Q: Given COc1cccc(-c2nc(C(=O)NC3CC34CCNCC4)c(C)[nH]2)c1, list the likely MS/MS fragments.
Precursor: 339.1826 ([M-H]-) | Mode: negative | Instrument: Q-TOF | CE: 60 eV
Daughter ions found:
+++ (>30%): [118.031, 144.069 [C9H8N2-], 172.064 [C10H8N2O-]]
++ (5-30%): [90.035 [C6H4N-], 173.075 [C10H9N2O-], 184.014, 199.053 [C11H7N2O2-]]
